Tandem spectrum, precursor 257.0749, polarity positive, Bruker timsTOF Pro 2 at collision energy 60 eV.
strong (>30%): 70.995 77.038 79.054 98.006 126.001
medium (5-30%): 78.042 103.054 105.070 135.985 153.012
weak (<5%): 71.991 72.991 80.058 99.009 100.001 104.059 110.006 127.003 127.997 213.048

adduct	[M+H]+
formula	C14H12N2OS
rdbe	10
groups	benzene ring; thiophene; pyrimidine
smiles	CCc1cccc(Oc2ncnc3ccsc23)c1
name	4-(3-ethylphenoxy)thieno[3,2-d]pyrimidine
